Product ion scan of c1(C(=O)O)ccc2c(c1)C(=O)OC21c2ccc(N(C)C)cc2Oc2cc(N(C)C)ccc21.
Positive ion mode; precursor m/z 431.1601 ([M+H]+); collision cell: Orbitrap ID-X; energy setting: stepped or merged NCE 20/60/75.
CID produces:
```text
342.1123:26 (C22H16NO3+)
371.1390:57 (C23H19N2O3+)
387.1102:68 (C23H17NO5+)
387.1703:23 (C24H23N2O3+)
388.1180:26 (C23H18NO5+)
399.0984:47
415.1291:663 (C24H19N2O5+)
431.1602:1000 (C25H23N2O5+)
```
